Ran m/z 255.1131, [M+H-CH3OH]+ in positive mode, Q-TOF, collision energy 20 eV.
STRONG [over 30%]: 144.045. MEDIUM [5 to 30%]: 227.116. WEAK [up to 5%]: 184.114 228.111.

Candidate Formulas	C8H20ClFN6O2 (0.0 ppm), C16H18N2O3 (+1.0 ppm), C10H24Cl2N4O (-2.4 ppm), C9H23N2O6P (+9.3 ppm), C12H24ClFO4 (-9.4 ppm); 32 CHNOPSFCl formulas within 10 ppm
Formula	C16H18N2O3
Fragments	144.045 C9H6NO+
Name	methyl 1-(1H-indole-7-amido)cyclopentane-1-carboxylate
Smiles	COC(=O)C1(NC(=O)c2cccc3cc[nH]c23)CCCC1
